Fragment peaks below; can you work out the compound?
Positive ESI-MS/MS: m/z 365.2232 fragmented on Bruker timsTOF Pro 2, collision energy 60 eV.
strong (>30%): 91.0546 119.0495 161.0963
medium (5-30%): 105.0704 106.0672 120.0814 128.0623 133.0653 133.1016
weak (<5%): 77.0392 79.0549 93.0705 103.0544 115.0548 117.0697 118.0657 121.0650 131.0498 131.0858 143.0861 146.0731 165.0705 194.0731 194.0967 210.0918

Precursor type [M+H]+; M(neutral) = 365.2232 - 1.0073 = 364.2159 Da.
Taking C23H28N2O2 from the 33 candidates at 10 ppm (+2.3 ppm error, RDBE 11).
Given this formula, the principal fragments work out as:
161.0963 C11H13O+, loss of C12H16N2O
120.0814 C8H10N+, loss of C15H19NO2
119.0495 C8H7O+, loss of C15H22N2O
105.0704 C8H9+, loss of C15H20N2O2
91.0546 C7H7+, loss of C16H22N2O2; benzyl/tropylium
ID: CC1(C)Cc2cccc(CNc3cccc(CN4CCCCC4=O)c3)c2O1  FORMULA: C23H28N2O2
